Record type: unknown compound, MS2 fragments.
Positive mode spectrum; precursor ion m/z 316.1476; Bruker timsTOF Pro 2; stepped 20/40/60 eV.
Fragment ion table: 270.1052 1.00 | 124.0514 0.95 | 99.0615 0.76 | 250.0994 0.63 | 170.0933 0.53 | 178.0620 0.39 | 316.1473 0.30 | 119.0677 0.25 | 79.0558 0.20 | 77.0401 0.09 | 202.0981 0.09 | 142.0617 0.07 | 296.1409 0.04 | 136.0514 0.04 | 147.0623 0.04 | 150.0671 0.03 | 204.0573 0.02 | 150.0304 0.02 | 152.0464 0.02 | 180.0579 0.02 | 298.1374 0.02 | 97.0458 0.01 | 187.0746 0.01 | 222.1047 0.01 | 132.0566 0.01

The [M+H]+ assignment implies a neutral mass of 316.1476 - 1.0073 = 315.1403 Da.
Searched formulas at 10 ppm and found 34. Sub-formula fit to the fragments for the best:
C12H24F2NO4P -2.5 ppm, 99%
C14H19F2N3O3 +2.8 ppm, 99%
C17H18FN3O2 +6.4 ppm, 100%
C9H22FN5O4S +8.5 ppm, 98%
Fragment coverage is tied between C14H19F2N3O3 and C17H18FN3O2; the assignment is C14H19F2N3O3 (+2.8 ppm, RDBE 6).
Going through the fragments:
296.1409 C14H19FN3O3+, loss of hydrogen fluoride (FH)
270.1052 C12H14F2N3O2+, loss of ethanol (C2H6O)
147.0623 C7H9F2O+, loss of C7H11N3O2
119.0677 C6H9F2+, loss of C8H11N3O3
99.0615 C6H8F+, loss of C8H12FN3O3
Pretty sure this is ethyl 3-(4,4-difluorocyclohexaneamido)-1-methyl-1H-pyrazole-4-carboxylate, C14H19F2N3O3, SMILES CCOC(=O)c1cn(C)nc1NC(=O)C1CCC(F)(F)CC1.
